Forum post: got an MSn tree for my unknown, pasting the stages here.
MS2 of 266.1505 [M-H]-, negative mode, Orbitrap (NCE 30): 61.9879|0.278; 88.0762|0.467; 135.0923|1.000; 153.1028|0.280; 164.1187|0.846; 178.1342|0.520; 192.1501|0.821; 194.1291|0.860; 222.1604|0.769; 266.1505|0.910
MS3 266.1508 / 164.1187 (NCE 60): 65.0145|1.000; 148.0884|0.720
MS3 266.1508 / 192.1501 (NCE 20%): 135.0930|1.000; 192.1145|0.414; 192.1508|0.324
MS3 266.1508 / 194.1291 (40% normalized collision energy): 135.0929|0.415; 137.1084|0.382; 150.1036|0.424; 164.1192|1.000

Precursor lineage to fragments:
C13H20N3O3-, minus C4H6O3 gives C9H14N3-
C13H20N3O3-, minus C2H2O3 gives C11H18N3-
C13H20N3O3-, minus C3H4O2 gives C10H16N3O-
Which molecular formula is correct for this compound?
C13H21N3O3
Structure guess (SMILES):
CCN(CCO)c1cc(C(C)(C)C)nc(C(=O)O)n1
